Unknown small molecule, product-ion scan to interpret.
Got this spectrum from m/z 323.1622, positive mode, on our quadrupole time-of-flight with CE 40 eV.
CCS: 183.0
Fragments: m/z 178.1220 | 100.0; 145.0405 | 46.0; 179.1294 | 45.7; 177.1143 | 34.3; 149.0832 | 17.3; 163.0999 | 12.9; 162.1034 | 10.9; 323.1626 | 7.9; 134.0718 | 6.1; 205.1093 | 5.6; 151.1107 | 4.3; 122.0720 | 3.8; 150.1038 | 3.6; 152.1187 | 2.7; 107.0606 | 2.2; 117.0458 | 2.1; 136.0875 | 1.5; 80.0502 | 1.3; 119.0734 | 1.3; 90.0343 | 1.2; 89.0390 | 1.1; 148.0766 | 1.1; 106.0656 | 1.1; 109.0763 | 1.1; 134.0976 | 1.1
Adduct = [M+H]+
Formula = C17H18N6O
Smiles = C1CN(C(=O)c2n[nH]c3ccccc23)Cc2cc(NCC)nnc21
